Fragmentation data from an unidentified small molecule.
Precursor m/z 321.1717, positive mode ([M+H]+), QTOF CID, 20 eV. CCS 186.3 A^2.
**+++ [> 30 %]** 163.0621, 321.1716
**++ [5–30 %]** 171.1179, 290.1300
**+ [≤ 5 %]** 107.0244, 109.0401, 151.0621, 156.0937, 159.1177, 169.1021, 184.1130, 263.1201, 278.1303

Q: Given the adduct [M+H]+, what is the neutral mass? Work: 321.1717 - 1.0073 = 320.1644 Da.
Formula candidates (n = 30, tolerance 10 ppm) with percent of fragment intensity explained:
C11H22ClFN8 +1.3 ppm, 100%
C16H21FN4O2 -1.3 ppm, 100%
C19H20N4O +2.2 ppm, 100%
Tie-break: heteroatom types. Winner C19H20N4O (+2.2 ppm, RDBE 12); runner-up C11H22ClFN8 needs more element kinds.
How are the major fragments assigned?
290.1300 C18H16N3O+, loss of CH5N
171.1179 C13H15+, loss of C6H6N4O
169.1021 C13H13+, loss of C6H8N4O
163.0621 C7H7N4O+, loss of C12H14
These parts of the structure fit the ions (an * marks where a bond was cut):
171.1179 *CC=C(CC*)c1cc(C)cc(C)c1
169.1021 *CC=C(CC*)c1cc(C)cc(C)c1
Best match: 4-(3,5-dimethylphenyl)-1-{3-methyl-[1,2]oxazolo[5,4-d]pyrimidin-4-yl}-1,2,3,6-tetrahydropyridine (C19H20N4O), SMILES Cc1cc(C)cc(C2=CCN(c3ncnc4onc(C)c34)CC2)c1
